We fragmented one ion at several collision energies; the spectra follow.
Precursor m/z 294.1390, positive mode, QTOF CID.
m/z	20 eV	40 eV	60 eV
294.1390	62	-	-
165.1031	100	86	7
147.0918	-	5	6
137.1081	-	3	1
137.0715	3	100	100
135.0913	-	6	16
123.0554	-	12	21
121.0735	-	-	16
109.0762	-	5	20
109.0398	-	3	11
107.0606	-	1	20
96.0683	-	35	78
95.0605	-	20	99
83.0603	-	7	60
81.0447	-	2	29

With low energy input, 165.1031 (C9H13N2O+) is the prominent product ion; with high energy input, 137.0715 (C7H9N2O+) is.
ADDUCT	[M+H]+
FORMULA	C13H19N5OS
NAME	3-ethyl-N-[(2S,3S)-2-(1-methyl-1H-imidazol-2-yl)oxan-3-yl]-1,2,4-thiadiazol-5-amine
SMILES	CCc1nsc(NC2CCCOC2c2nccn2C)n1
